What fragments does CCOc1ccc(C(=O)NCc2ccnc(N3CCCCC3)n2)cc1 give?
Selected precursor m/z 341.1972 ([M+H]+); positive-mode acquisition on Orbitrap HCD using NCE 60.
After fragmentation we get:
peakList <- data.frame(mz = c(192.1368, 149.0594, 121.0280, 111.0437),
  intensity = c(229, 421, 999, 27),
  label = c("C10H16N4+", "C9H9O2+", "C7H5O2+", NA))
